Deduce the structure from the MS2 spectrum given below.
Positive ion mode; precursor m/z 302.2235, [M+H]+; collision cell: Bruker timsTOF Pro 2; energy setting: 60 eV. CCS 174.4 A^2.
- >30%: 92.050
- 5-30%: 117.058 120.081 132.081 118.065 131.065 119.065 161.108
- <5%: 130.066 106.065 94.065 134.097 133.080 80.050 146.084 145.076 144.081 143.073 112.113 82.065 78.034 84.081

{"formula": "C18H27N3O", "groups": "amide; tertiary amine; pyridine; piperidine", "smiles": "CCC1CCCCN1C(=O)CN(Cc1ccccn1)C1CC1", "name": "2-{cyclopropyl[(pyridin-2-yl)methyl]amino}-1-(2-ethylpiperidin-1-yl)ethan-1-one"}
